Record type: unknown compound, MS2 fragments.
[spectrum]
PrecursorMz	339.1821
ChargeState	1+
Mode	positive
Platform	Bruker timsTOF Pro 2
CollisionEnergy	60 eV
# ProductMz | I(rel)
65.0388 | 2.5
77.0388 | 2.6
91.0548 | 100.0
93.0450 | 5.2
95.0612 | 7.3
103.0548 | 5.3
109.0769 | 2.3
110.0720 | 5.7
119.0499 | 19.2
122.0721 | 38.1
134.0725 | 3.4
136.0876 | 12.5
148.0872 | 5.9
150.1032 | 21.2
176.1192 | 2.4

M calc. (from [M+H]+): 339.1821 - 1.0073 = 338.1748 Da
formula_candidates=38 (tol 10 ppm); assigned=C19H22N4O2; error=+1.6 ppm; rdbe=11
Top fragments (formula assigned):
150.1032 C8H12N3+, loss of C11H11NO2
148.0872 C8H10N3+, loss of C11H13NO2
136.0876 C7H10N3+, loss of C12H13NO2
122.0721 C6H8N3+, loss of C13H15NO2
119.0499 C8H7O+, loss of C11H16N4O
95.0612 C5H7N2+, loss of C14H16N2O2
91.0548 C7H7+, loss of C12H16N4O2; benzyl/tropylium
Conclusion: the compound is Cc1ccc(N2CCCN(C(=O)C3Cc4ccccc4O3)CC2)nn1, formula C19H22N4O2.
